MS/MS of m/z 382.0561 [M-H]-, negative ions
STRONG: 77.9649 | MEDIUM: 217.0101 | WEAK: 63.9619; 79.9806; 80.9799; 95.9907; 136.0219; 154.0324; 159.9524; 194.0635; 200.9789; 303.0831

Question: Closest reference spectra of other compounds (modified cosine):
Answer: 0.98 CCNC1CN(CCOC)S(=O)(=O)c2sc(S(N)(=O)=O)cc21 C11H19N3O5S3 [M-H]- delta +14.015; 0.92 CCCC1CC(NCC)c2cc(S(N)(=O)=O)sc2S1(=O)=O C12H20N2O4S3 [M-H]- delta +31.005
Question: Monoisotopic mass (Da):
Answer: 383.0643
Question: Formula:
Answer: C12H21N3O5S3
Question: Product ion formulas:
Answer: 217.0101 C7H9N2O2S2-, 159.9524 C4H2NO2S2-, 80.9799 C4HS-, 77.9649 NO2S-
Question: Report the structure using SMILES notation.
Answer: CCNC1CN(CCCOC)S(=O)(=O)c2sc(S(N)(=O)=O)cc21
Question: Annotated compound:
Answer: Brinzolamide
Question: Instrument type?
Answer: Orbitrap ID-X
Question: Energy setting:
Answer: NCE 45
